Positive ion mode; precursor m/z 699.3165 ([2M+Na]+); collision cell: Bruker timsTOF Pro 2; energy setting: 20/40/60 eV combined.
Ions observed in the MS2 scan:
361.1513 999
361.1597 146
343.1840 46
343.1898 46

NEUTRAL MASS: 338.1630
FORMULA: C20H22N2O3
